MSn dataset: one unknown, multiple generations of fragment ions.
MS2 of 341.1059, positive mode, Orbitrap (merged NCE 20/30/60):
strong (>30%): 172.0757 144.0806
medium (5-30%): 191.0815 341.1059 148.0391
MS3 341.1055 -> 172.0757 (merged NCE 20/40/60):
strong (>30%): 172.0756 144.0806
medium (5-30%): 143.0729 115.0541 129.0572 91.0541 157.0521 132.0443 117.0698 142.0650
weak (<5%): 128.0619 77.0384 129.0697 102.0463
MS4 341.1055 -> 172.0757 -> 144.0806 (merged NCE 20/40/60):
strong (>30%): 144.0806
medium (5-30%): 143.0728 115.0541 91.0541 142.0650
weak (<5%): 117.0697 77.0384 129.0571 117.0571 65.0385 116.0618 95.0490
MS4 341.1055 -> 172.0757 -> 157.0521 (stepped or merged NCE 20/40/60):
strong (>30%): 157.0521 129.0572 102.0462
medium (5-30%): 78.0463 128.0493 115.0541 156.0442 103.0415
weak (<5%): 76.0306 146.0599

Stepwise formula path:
C19H18ClN2O2+ -(C8H8ClNO)-> C11H10NO+ -(CO)-> C10H10N+
C19H18ClN2O2+ -(C8H8ClNO)-> C11H10NO+ -(CH3)-> C10H7NO+
adduct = [M+H]+
formula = C19H17ClN2O2
smiles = Cc1ccc2cc(CN(C)C(=O)c3cccc(Cl)c3)c(=O)[nH]c2c1
